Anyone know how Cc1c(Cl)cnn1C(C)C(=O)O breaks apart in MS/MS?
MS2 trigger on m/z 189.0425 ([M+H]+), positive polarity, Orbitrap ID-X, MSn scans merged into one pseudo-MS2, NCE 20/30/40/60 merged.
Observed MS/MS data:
#1 picco 42.034: 5
#2 picco 48.984: 4
#3 picco 67.041: 15
#4 picco 73.979: 5
#5 picco 74.999: 5
#6 picco 75.995: 5
#7 picco 80.049: 7
#8 picco 107.060: 4 = C6H7N2+
#9 picco 108.068: 4 = C6H8N2+
#10 picco 117.021: 7 = C4H6ClN2+
#11 picco 143.037: 100 = C6H8ClN2+
#12 picco 189.043: 22 = C7H10ClN2O2+
